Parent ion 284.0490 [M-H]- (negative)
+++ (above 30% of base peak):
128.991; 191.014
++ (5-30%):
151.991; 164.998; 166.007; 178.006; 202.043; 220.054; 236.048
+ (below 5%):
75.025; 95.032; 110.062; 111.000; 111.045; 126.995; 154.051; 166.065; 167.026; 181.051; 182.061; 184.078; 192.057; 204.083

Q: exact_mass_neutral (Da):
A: 285.0568
Q: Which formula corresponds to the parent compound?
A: C13H13ClFNO3
Q: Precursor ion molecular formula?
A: C13H12ClFNO3-
Q: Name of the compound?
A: 1-(5-chloro-2-fluorobenzamido)cyclopentane-1-carboxylic acid
Q: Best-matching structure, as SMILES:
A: O=C(NC1(C(=O)O)CCCC1)c1cc(Cl)ccc1F
Q: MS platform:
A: Bruker timsTOF Pro 2
Q: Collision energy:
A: 40 eV
Q: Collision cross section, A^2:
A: 165.7
